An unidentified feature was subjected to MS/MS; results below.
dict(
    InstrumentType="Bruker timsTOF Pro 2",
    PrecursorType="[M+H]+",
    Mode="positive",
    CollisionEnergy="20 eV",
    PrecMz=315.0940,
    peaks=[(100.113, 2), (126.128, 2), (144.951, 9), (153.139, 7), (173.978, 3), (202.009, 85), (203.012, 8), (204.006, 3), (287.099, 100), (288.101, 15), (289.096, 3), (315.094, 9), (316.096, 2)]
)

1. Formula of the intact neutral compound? C14H19ClN2O2S
2. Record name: 4-(4-chlorothiophene-2-carbonyl)-3-(2-methylpropyl)-1,4-diazepan-2-one
3. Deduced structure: CC(C)CC1C(=O)NCCCN1C(=O)c1cc(Cl)cs1
